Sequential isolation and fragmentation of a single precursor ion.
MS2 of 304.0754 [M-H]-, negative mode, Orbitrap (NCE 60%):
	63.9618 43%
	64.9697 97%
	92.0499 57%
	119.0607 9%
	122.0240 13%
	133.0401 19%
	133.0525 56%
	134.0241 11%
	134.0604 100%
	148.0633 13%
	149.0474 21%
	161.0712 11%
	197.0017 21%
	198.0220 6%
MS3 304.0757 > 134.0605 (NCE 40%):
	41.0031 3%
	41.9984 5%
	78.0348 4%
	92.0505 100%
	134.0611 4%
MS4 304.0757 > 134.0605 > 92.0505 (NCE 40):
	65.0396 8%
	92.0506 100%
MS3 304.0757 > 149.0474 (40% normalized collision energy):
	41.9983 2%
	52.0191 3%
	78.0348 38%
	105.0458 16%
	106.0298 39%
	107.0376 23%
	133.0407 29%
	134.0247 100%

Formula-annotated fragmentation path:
C14H14N3O3S- -(C6H6N2O2S)-> C8H8NO- -(C2H2O)-> C6H6N-
FORMULA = C14H15N3O3S
NAME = N-(4-{[(3-pyridinylmethyl)amino]sulfonyl}phenyl)acetamide
SMILES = CC(=O)Nc1ccc(S(=O)(=O)NCc2cccnc2)cc1
